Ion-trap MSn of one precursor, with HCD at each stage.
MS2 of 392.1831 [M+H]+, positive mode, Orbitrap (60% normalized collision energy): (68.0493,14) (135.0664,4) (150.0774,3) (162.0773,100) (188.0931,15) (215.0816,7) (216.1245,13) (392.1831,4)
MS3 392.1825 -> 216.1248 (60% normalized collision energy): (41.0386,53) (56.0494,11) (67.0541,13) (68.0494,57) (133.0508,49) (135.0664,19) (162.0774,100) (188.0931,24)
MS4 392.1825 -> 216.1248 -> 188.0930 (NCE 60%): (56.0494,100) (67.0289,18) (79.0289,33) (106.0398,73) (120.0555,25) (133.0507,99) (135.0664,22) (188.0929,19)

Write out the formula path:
C20H22N7O2+ -(C9H8N2O2)-> C11H14N5+ -(C2H4)-> C9H10N5+
1. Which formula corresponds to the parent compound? C20H21N7O2
2. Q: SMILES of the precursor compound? Cn1cnc2ncnc(N3CCC(N4CC(=O)N(c5ccccc5)C4=O)CC3)c21
3. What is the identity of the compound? 1-[1-(7-methyl-7H-purin-6-yl)piperidin-4-yl]-3-phenylimidazolidine-2,4-dione
